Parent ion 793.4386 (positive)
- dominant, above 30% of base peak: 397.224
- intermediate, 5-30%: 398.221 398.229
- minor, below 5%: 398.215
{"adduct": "[2M+H]+", "neutral_mass": "396.2161", "formula": "C22H28N4O3", "fragments": "397.224 C22H29N4O3+", "instrument": "Bruker timsTOF Pro 2", "collision_energy": "40 eV", "ccs": "263.4"}
